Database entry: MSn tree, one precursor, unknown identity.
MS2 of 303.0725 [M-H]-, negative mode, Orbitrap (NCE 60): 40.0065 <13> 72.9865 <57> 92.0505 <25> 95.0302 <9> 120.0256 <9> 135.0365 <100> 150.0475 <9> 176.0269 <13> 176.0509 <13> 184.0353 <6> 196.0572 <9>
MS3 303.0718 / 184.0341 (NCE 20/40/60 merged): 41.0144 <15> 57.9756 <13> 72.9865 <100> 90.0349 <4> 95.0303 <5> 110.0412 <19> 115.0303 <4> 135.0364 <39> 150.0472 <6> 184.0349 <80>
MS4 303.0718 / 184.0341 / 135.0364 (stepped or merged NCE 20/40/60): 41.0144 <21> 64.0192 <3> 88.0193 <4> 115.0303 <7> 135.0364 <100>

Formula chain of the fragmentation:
C14H12FN4OS-, minus C7H5NO gives C7H7FN3S-, minus H3NS gives C7H4FN2-
FORMULA	C14H13FN4OS
SMILES	O=C(NNC(=S)Nc1ccc(F)cc1)Nc1ccccc1
